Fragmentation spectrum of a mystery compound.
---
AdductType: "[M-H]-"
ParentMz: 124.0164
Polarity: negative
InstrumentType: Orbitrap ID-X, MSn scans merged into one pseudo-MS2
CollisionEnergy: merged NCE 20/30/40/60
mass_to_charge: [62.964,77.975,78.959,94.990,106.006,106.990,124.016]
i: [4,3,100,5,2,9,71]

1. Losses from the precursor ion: H3N (ammonia) to 106.990
2. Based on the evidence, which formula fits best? C2H8NO3P
3. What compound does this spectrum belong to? (2-Aminoethyl)phosphonic acid
4. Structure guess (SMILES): NCCP(=O)(O)O
